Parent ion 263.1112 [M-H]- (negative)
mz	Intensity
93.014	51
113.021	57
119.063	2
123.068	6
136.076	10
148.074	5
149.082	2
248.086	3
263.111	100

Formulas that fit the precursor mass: C13H14F2N4 (-0.7 ppm), C10H15F3N4O (-5.0 ppm), C11H20O7 (-9.2 ppm), C12H22Cl2N2 (+9.4 ppm); 15 CHNOPSFCl formulas within 10 ppm. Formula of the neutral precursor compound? C13H14F2N4. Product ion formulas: 248.086 C12H10F2N4-, 136.076 C6H8N4-, 123.068 C5H7N4-, 113.021 C6H3F2-, 93.014 C6H2F-. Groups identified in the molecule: benzene ring; aryl fluoride. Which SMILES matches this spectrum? Cn1c(NCc2ccc(F)c(F)c2)nnc1C1CC1. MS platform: Bruker timsTOF Pro 2. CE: stepped 20/40/60 eV. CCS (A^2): 163.0.
